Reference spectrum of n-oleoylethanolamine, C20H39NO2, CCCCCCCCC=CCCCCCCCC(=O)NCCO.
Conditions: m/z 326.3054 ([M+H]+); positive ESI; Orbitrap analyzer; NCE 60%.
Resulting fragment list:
<peaks>
- 44.049[100]
- 62.060[98]
- 55.054[48]
- 69.070[30]
- 67.054[18]
- 81.070[12]
- 83.085[12]
- 95.085[10]
- 93.070[10]
- 79.054[8]
- 57.070[7]
- 41.039[6]
</peaks>
